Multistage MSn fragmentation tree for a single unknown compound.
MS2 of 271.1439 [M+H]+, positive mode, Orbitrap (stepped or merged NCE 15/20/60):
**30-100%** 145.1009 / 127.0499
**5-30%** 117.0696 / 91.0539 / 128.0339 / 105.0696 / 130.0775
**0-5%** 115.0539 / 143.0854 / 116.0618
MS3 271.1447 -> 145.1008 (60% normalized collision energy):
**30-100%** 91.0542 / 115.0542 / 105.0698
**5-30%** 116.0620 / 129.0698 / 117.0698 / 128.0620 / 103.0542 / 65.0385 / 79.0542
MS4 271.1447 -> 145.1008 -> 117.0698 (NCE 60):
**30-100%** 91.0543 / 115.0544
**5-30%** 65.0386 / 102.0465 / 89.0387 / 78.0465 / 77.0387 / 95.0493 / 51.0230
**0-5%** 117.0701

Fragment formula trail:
C16H19N2O2+ -(C5H6N2O2)-> C11H13+ -(C2H4)-> C9H9+
{"formula": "C16H18N2O2", "smiles": "Cc1cc(C(=O)NC2(C)CCCc3ccccc32)no1"}
